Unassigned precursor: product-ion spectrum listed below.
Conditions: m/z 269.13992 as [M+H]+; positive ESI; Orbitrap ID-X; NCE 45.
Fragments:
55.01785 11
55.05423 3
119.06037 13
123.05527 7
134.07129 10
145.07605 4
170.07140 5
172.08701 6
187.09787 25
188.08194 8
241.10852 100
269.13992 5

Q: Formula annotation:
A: C15H16N4O
Q: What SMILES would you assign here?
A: c1ccc2c(c1)ncn2CCc1noc(C2CCC2)n1
